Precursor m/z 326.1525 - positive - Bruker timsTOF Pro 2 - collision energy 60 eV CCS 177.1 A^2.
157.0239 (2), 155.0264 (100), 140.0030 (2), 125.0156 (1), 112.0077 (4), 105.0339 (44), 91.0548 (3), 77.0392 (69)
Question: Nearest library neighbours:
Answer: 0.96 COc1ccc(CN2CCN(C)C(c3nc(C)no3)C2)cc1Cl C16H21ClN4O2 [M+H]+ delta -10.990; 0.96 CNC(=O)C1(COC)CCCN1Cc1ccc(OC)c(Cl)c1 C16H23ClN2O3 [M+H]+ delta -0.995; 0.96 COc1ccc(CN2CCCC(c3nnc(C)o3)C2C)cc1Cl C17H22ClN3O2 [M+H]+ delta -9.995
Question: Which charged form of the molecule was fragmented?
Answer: [M+H]+
Question: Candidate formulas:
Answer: C17H24ClNO3 (+2.3 ppm), C16H24NO4P (+2.9 ppm), C11H22F2N5O2P (-8.3 ppm), C10H20F5N3O3 (+8.4 ppm); 36 CHNOPSFCl formulas within 10 ppm
Question: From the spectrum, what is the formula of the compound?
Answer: C17H24ClNO3
Question: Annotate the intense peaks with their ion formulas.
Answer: 155.0264 C8H8ClO+; 112.0077 C6H5Cl+; 105.0339 C7H5O+; 91.0548 C7H7+; 77.0392 C6H5+
Question: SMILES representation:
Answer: COc1ccc(CN2CCOCC2C2CCCC2O)cc1Cl
